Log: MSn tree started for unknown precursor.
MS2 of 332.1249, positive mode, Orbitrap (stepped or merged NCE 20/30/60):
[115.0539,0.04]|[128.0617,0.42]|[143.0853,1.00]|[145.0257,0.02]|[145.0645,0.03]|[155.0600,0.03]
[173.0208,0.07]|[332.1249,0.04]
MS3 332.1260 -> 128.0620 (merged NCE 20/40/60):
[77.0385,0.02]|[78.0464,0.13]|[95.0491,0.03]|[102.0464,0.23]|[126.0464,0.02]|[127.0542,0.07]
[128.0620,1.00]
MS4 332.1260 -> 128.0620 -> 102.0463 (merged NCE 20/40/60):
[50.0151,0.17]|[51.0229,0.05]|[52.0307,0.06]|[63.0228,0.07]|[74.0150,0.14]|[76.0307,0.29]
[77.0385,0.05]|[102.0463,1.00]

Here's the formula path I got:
C19H17F3NO+ -(C9H9F3NO)-> C10H8+ -(C2H2)-> C8H6+
Adduct: [M+H-H2O]+
Formula: C19H18F3NO2
Smiles: O=C(NCC1(O)CCc2ccccc2C1)c1ccccc1C(F)(F)F
